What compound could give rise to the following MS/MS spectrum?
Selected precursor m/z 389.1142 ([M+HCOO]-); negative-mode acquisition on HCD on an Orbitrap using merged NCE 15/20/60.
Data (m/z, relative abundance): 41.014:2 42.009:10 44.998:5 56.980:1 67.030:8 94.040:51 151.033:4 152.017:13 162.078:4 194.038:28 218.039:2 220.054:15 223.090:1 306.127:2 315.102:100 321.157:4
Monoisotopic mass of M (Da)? 344.1168
Which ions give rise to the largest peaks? 152.017 C7H6NOS-; 94.040 C4H4N3-; 67.030 C3H3N2-
The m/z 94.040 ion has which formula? C4H4N3-
Name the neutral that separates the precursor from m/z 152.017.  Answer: C8H11N7O2
Molecular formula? C14H16N8OS
Unsaturation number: 11
Propose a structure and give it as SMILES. Cc1sc(-n2cnnn2)c(C(=O)NCCNc2ncccn2)c1C
